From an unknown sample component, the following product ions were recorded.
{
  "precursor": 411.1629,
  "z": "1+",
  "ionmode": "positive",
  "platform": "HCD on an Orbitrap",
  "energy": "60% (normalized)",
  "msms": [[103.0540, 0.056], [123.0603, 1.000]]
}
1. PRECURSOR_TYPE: [M+H]+
2. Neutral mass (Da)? 410.1554
3. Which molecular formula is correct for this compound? C22H20F2N4O2
4. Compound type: Diazines / Pyrimidines and pyrimidine derivatives
5. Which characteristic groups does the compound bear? amide, benzene ring, pyrimidine, aryl fluoride
6. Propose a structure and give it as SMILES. Cc1cc(CNC(=O)c2cc(C(=O)NCc3ccc(F)c(C)c3)ncn2)ccc1F
